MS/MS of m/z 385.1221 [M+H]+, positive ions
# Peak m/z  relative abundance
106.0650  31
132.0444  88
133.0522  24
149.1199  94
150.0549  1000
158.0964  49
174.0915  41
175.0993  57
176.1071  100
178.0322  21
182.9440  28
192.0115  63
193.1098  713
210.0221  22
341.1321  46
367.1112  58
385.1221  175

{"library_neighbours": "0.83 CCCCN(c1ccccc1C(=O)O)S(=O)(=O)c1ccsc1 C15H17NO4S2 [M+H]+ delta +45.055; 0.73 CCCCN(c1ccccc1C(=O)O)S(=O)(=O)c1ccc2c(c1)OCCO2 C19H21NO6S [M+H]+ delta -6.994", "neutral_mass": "384.1144", "formula": "C20H20N2O4S", "fragments": "367.1112 C20H19N2O3S+, 193.1098 C11H15NO2+, 192.0115 C9H6NO2S+, 176.1071 C11H14NO+, 175.0993 C11H13NO+, 150.0549 C8H8NO2+, 149.1199 C10H15N+, 132.0444 C8H6NO+", "neutral_losses": "H2O (water) to 367.1112", "smiles": "CCCCN(c1ccccc1C(=O)O)S(=O)(=O)c1cccc2cccnc12", "name": "2-[butyl(quinolin-8-ylsulfonyl)amino]benzoic acid", "instrument": "Orbitrap ID-X", "collision_energy": "NCE 30"}
